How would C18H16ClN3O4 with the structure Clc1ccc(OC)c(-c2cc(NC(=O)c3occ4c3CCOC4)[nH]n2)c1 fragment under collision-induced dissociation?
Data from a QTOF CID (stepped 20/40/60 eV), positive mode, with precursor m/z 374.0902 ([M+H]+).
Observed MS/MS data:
# m/z	I(rel)	Ion
95.0500	50	C6H7O+
121.0291	75	C7H5O2+
151.0393	64	C8H7O3+
152.0028	67
165.0103	25
172.0513	24	C9H6N3O+
235.0147	336
250.0382	378	C11H9ClN3O2+
298.0748	28	C16H13ClN3O+
341.0575	95	C17H12ClN3O3+
356.0809	294	C18H15ClN3O3+
374.0912	1000	C18H17ClN3O4+
CCS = 191.8
